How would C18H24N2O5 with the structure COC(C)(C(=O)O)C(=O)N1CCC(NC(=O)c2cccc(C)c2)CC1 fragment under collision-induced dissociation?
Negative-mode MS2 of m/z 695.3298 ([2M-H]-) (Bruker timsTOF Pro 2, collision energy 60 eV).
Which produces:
strong (>30%): 303.171
medium (5-30%): 155.081 217.135 271.146
Collision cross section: 261.9
